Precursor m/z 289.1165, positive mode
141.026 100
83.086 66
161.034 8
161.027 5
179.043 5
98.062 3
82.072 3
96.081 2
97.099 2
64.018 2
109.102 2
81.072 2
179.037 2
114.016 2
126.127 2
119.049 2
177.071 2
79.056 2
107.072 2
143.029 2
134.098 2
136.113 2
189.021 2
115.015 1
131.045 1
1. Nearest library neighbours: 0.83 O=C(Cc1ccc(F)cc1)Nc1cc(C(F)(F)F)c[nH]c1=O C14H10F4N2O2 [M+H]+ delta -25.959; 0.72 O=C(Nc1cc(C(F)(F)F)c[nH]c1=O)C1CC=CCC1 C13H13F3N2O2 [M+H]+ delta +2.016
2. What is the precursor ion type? [M+H]+
3. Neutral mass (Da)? 288.1086
4. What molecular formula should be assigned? C13H15F3N2O2
5. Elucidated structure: O=C(Nc1cc(C(F)(F)F)c[nH]c1=O)C1CCCCC1
6. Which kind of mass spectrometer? Bruker timsTOF Pro 2
7. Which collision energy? 60 eV
8. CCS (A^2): 164.8
